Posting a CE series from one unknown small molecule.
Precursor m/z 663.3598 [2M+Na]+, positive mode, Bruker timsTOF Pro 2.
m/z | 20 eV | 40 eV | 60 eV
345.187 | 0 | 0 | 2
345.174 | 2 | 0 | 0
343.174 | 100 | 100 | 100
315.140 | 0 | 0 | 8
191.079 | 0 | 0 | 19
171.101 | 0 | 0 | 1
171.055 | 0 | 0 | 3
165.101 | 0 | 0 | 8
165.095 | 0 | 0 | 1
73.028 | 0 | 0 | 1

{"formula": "C16H24N4O3", "smiles": "CCOc1ncccc1CNC(=O)NCCC(=O)N1CCCC1", "name": "1-[(2-ethoxypyridin-3-yl)methyl]-3-[3-oxo-3-(pyrrolidin-1-yl)propyl]urea"}
